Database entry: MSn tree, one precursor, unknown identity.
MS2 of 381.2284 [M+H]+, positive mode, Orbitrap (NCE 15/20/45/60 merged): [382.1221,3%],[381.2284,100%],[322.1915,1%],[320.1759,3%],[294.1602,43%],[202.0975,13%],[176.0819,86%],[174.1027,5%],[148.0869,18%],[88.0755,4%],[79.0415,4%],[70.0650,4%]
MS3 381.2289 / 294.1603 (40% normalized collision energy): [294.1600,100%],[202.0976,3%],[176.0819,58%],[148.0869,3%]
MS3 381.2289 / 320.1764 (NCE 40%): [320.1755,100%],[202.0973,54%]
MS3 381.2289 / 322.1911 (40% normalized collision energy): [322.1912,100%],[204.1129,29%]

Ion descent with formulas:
C22H29N4O2+, minus C4H9NO gives C18H20N3O+
C22H29N4O2+, minus C2H7NO gives C20H22N3O+
C22H29N4O2+, minus C2H5NO gives C20H24N3O+
Question: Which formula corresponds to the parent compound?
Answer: C22H28N4O2
Question: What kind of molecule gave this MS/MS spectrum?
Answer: Organoheterocyclic compounds > Diazinanes > Piperazines
Question: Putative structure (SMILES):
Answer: Cc1cccc(C2CC(=O)c3c(C)nc(N4CCN(CCO)CC4)nc3C2)c1
